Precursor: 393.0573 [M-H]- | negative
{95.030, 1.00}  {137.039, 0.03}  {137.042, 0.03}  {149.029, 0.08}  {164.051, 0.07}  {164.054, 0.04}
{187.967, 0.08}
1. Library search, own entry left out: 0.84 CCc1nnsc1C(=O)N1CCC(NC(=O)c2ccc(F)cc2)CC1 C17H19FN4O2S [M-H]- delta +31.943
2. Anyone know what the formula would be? C19H17Cl2FN2O2
3. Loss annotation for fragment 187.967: C12H12FNO
4. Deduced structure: O=C(NC1CCN(C(=O)c2ccc(Cl)c(Cl)c2)CC1)c1ccc(F)cc1
5. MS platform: Bruker timsTOF Pro 2
6. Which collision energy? 60 eV
7. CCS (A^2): 197.5
